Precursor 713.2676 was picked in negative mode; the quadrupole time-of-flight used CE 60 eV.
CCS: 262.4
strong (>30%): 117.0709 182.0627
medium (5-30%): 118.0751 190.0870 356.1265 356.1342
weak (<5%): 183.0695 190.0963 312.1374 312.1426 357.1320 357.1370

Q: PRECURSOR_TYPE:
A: [2M-H]-
Q: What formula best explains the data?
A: C20H20FNO4
Q: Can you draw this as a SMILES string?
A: COC(C(=O)N1CC(C(=O)O)C(c2ccccc2)C1)c1ccc(F)cc1
